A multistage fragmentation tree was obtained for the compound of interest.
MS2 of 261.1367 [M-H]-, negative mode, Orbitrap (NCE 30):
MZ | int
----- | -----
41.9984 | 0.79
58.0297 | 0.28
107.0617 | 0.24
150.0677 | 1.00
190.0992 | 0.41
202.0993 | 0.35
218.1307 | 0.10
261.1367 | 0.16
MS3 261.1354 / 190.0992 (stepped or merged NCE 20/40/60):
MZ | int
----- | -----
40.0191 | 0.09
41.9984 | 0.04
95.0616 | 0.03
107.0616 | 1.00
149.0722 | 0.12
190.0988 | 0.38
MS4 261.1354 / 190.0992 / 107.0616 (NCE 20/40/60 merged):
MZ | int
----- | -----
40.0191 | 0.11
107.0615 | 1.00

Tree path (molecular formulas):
C13H17N4O2-, minus C3H5NO gives C10H12N3O-, minus C4H5NO gives C6H7N2-
Provide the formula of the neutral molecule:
C13H18N4O2
Connectivity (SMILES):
Cc1ncc(C(=O)NC2(CC(N)=O)CCC2)c(C)n1
